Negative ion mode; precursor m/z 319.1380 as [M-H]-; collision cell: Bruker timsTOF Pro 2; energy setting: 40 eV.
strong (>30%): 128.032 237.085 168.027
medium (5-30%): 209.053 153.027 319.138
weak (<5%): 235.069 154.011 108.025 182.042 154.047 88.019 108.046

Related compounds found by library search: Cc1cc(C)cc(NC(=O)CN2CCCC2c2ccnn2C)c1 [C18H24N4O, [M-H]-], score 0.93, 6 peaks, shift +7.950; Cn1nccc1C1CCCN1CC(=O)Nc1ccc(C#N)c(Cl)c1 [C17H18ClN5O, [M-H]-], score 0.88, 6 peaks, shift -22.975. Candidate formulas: C16H18F2N4O (+1.3 ppm), C8H22F2N6O3S (+3.3 ppm), C14H23F2N2O2P (-3.9 ppm); 38 CHNOPSFCl formulas within 10 ppm. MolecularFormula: C16H18F2N4O. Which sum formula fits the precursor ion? C16H17F2N4O-. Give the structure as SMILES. Cn1nccc1C1CCCN1CC(=O)Nc1ccc(F)c(F)c1.
